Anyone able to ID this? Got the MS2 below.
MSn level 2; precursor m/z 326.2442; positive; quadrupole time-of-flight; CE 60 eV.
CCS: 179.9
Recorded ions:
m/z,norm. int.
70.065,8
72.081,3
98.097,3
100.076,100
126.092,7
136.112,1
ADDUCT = [M+H]+
NEUTRAL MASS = 325.2365
PRECURSOR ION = C17H32N3O3+
FORMULA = C17H31N3O3
RDBE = 4
SMILES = COC1CCN(C2CCCC2N(C)C(=O)CN2CCOCC2)C1
